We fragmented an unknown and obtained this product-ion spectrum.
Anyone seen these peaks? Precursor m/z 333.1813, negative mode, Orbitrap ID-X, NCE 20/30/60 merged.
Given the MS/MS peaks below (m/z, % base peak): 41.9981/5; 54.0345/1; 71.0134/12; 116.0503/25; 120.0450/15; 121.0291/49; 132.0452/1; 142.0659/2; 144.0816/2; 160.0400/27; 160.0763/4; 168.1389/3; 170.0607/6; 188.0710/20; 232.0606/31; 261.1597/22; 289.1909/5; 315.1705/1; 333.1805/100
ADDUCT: [M-H]-
FORMULA: C18H26N2O4
CLASS: Carboxylic acids and derivatives / Amino acids, peptides, and analogues
SMILES: CCCN(CCC)C(=O)C(CCC(=O)O)NC(=O)c1ccccc1
NAME: proglumide
